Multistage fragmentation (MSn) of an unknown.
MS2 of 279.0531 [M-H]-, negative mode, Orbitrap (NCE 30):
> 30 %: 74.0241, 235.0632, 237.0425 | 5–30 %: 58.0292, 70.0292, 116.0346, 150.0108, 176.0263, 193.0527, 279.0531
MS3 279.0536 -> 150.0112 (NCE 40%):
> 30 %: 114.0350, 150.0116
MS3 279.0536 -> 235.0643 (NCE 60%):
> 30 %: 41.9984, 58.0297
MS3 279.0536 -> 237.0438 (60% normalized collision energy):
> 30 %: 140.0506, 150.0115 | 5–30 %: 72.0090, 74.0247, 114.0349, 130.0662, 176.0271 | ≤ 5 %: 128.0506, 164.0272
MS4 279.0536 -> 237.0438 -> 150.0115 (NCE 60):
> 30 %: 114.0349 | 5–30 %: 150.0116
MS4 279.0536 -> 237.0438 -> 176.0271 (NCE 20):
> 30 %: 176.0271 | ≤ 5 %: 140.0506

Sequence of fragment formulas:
C13H12ClN2O3- -(C5H7NO3)-> C8H5ClN-
C13H12ClN2O3- -(CO2)-> C12H12ClN2O-
C13H12ClN2O3- -(C2H2O)-> C11H10ClN2O2- -(C3H5NO2)-> C8H5ClN-
C13H12ClN2O3- -(C2H2O)-> C11H10ClN2O2- -(CH3NO2)-> C10H7ClN-
formula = C13H13ClN2O3
smiles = CC(=O)NC(Cc1c[nH]c2c(Cl)cccc12)C(=O)O
